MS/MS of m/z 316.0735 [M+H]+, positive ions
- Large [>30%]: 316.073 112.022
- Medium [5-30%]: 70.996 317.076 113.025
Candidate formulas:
C10H13F4N3O2S (-0.8 ppm), C8H18N3O6PS (+2.6 ppm), C13H12F3N3OS (+2.9 ppm), C10H8F3N7O2 (-9.3 ppm); 63 CHNOPSFCl formulas within 10 ppm
From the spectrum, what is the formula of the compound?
C13H12F3N3OS
Q: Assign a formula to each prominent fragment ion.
112.022 C5H6NS+
Structure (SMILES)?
Cc1nc(Cn2nc(C3CC3)cc(C(F)(F)F)c2=O)cs1
So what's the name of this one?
6-cyclopropyl-2-[(2-methyl-1,3-thiazol-4-yl)methyl]-4-(trifluoromethyl)-2,3-dihydropyridazin-3-one
MS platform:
Bruker timsTOF Pro 2
Collision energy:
20/40/60 eV combined
CCS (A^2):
167.8
